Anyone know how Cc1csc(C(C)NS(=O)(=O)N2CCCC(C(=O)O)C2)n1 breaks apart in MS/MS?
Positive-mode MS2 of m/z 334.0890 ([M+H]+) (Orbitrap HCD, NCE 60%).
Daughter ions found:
126.0367	100	C6H8NS+
84.0803	21	C5H10N+
73.0102	18
112.0752	14	C6H10NO+
130.0858	10	C6H12NO2+
44.9792	5
